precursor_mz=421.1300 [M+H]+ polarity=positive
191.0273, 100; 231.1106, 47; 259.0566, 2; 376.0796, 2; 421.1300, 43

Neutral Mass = 420.1232
Candidate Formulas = C20H19F3N4OS (-1.1 ppm), C15H28ClF2N2O3PS (+2.9 ppm), C11H18F5N8O2P (+4.0 ppm); 112 CHNOPSFCl formulas within 5 ppm
Formula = C20H19F3N4OS
Fragments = 231.1106 C11H14F3N2+; 191.0273 C9H7N2OS+
Smiles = O=C(CSc1nc2ccccc2[nH]1)N1CCN(c2cccc(C(F)(F)F)c2)CC1
Name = 2-[(2-oxo-2-{4-[3-(trifluoromethyl)phenyl]-1-piperazinyl}ethyl)sulfanyl]-1H-benzimidazole
Instrument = Orbitrap ID-X
Collision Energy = NCE 20%
